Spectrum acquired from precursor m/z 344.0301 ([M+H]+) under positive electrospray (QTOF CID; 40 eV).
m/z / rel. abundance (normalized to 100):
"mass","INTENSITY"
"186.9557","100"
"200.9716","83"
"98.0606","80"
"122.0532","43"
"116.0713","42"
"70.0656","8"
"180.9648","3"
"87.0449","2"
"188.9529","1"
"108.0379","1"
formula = C14H15BrFNO3
smiles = O=C(O)C1CCN(C(=O)CCc2ccc(Br)cc2F)C1
